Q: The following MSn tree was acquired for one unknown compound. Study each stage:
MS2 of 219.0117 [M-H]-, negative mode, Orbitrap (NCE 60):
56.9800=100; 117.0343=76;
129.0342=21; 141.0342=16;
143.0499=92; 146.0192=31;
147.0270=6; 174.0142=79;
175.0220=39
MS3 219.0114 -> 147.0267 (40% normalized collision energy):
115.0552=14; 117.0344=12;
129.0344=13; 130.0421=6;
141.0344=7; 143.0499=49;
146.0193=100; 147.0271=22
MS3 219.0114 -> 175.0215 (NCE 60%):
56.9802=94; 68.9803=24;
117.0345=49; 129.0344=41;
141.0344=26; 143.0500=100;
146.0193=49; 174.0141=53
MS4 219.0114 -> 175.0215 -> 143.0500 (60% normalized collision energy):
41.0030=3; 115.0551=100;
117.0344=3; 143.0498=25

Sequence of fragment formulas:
C11H7O3S- -(C2O3)-> C9H7S-
C11H7O3S- -(CO2)-> C10H7OS- -(S)-> C10H7O-
Formula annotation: C11H8O3S. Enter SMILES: c1cc(O)ccc1-c1ccc(C(=O)O)s1. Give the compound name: 5-(4-Hydroxyphenyl)thiophene-2-carboxylic Acid.
